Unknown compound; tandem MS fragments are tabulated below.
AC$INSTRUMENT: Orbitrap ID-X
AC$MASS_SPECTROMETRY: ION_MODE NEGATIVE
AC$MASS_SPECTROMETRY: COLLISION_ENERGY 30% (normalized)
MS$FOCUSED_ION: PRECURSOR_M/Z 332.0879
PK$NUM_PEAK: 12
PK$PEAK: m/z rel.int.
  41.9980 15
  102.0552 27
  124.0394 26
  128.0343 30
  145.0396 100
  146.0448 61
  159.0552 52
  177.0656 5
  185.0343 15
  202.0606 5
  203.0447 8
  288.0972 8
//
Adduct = [M-H]-
Precursor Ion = C15H14N3O6-
Formula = C15H15N3O6
Class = Amino acids, peptides, and analogues
Groups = carboxylic acid, amide, benzene ring, pyrimidine
Smiles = O=C(O)CCC(NC(=O)Cn1cnc2ccccc2c1=O)C(=O)O
